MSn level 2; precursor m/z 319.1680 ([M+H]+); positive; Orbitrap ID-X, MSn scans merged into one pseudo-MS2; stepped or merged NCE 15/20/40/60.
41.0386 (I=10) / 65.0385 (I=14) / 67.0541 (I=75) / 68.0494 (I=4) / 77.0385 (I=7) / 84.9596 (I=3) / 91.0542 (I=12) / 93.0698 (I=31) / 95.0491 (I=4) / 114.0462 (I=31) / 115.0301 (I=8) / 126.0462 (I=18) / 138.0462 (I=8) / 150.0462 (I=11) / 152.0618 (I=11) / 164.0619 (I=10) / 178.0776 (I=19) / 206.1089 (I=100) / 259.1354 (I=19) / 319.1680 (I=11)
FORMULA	C15H19FN6O
FRAGMENTS	206.1089 C11H13FN3+, 178.0776 C9H9FN3+, 114.0462 C4H5FN3+, 93.0698 C7H9+, 67.0541 C5H7+
SMILES	COCc1cn(C2CC3CCC(C2)N3c2ncc(F)cn2)nn1
